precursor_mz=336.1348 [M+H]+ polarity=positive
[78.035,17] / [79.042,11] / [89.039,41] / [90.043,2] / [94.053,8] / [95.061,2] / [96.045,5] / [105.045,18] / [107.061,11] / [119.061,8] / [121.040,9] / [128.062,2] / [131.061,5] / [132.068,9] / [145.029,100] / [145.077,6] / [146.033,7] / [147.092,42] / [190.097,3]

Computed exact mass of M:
335.1270
Provide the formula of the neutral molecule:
C19H17N3O3
What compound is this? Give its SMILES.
O=C(NC1CCCN(c2cccnc2)C1=O)c1cc2ccccc2o1
Instrument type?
Bruker timsTOF Pro 2
Collision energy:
60 eV
Collision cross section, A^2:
185.0
